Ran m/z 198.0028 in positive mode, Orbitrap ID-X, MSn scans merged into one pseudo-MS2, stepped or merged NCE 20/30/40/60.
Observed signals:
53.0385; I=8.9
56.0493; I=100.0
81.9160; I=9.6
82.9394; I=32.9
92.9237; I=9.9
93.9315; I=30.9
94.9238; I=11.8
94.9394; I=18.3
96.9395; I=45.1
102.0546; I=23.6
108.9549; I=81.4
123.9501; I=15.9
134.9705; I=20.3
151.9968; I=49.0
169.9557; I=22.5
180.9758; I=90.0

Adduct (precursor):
[M+H]+
Give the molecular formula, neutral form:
C5H11NO2Se
NP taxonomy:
Amino acids and Peptides; Small peptides
2D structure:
C[Se]CCC(N)C(=O)O
Name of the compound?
L-selenomethionine
